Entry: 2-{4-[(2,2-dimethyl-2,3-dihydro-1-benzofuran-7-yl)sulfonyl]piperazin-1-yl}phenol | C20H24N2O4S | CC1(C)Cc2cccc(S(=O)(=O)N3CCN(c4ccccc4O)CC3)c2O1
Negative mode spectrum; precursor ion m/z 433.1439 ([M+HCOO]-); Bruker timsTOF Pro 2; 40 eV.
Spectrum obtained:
moz: 134.061; i: 13; label: C8H8NO-
moz: 161.077; i: 12
moz: 208.043; i: 18; label: C10H10NO2S-
moz: 226.054; i: 100; label: C10H12NO3S-
moz: 387.140; i: 5; label: C20H23N2O4S-
moz: 388.131; i: 6
Ion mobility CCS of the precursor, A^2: 195.9
